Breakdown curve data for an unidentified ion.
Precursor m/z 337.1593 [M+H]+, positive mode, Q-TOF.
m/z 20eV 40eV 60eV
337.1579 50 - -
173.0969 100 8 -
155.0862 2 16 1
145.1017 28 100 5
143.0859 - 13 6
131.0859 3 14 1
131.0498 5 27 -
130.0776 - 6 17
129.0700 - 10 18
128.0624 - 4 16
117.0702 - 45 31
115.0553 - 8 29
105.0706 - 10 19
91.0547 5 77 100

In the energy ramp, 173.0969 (C12H13O+) starts as the base peak and 91.0547 (C7H7+) ends as it.
Question: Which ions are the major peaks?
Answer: 173.0969 C12H13O+, 155.0862 C12H11+, 145.1017 C11H13+, 143.0859 C11H11+, 131.0859 C10H11+, 131.0498 C9H7O+, 130.0776 C10H10+, 129.0700 C10H9+
Question: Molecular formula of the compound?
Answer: C17H24N2O3S
Question: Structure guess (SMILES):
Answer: c1ccccc1CCC1(C(=O)N2CCC(NS(C)(=O)=O)C2)CC1
